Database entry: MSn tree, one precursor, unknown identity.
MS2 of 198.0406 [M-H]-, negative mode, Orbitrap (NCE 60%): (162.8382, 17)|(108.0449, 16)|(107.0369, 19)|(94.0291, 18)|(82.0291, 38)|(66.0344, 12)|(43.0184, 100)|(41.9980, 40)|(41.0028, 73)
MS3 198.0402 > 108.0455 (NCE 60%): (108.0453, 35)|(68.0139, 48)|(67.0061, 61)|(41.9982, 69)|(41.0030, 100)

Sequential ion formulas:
C8H8NO5- -(C2H2O4)-> C6H6NO-
Q: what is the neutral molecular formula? C8H9NO5
Any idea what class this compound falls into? Carboxylic acids and derivatives / Amino acids, peptides, and analogues
Give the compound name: Clavulanic acid
Predicted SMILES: C(=O)(O)C1C(=CCO)OC2CC(=O)N21
Organism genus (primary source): Streptomyces
